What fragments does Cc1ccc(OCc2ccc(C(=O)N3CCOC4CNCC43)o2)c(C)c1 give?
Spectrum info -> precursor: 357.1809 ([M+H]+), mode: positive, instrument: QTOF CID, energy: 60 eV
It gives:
- STRONG (>30%): 158.0731 [C11H10O+]
- MEDIUM (5-30%): 91.0553 [C7H7+], 98.0610 [C5H8NO+], 105.0705 [C8H9+], 115.0554 [C9H7+], 127.0553, 128.0632, 129.0706, 130.0784, 135.0807 [C9H11O+], 145.1016 [C11H13+], 153.0701 [C12H9+], 155.0862 [C12H11+], 173.0960 [C12H13O+], 229.0853 [C14H13O3+]
Collision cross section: 181.2
